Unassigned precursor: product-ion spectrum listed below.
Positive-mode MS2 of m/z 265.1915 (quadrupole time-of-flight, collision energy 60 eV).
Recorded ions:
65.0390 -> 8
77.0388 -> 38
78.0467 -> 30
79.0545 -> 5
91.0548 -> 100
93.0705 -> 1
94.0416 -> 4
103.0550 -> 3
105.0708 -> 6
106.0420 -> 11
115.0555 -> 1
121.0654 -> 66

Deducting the [M+H]+ adduct from the precursor gives 265.1915 - 1.0073 = 264.1842 Da.
Even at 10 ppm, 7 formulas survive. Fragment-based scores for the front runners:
C8H24N8S -0.9 ppm, 0%
C15H24N2O2 +1.7 ppm, 99%
C13H29O3P -4.6 ppm, 0%
C10H25ClN6 +4.9 ppm, 28%
C8H21FN8O +7.5 ppm, 17%
Most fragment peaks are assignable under C15H24N2O2, so it is kept (+1.7 ppm, RDBE 5).
My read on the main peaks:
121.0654 C8H9O+, loss of C7H16N2O
106.0420 C7H6O+, loss of C8H19N2O
91.0548 C7H7+, loss of C8H18N2O2; benzyl/tropylium
78.0467 C6H6+, loss of C9H19N2O2
77.0388 C6H5+, loss of C9H20N2O2; phenyl
Best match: 2-(dimethylamino)-N-[1-(3-methoxyphenyl)-2-methylpropan-2-yl]acetamide (C15H24N2O2), SMILES COc1cccc(CC(C)(C)NC(=O)CN(C)C)c1
